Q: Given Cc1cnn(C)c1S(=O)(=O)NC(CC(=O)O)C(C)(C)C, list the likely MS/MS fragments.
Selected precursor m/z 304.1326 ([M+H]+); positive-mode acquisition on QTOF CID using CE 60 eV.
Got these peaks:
Large:
95.0613 [C5H7N2+], 97.0770 [C5H9N2+]
Medium:
79.9811 [H2NO2S+], 81.0456 [C4H5N2+], 111.0558
Small:
82.0530 [C4H6N2+], 83.0613 [C4H7N2+], 176.0507 [C5H10N3O2S+]
CCS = 165.5
